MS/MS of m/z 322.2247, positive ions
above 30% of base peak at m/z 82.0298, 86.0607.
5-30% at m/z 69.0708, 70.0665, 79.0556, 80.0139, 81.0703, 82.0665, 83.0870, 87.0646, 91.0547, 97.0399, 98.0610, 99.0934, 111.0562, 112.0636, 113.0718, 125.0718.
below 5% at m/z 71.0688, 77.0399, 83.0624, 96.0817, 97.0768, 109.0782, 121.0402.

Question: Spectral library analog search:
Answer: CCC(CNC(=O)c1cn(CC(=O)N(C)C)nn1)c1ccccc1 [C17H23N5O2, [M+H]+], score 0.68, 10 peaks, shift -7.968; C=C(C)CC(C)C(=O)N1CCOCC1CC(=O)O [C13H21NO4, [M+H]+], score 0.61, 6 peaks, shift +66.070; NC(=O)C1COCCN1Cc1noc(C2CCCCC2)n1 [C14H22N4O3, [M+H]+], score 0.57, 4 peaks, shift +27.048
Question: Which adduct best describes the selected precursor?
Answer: [M+H]+
Question: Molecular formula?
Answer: C16H27N5O2
Question: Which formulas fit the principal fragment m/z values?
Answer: 86.0607 C4H8NO+, 83.0870 C6H11+, 82.0665 C5H8N+, 81.0703 C6H9+, 70.0665 C4H8N+
Question: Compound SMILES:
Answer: C(C(=O)N(C)C)n1cc(C(=O)NC(CCCC)C2CCC2)nn1
Question: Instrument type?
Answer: Bruker timsTOF Pro 2
Question: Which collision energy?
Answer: 60 eV
Question: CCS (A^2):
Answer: 188.4
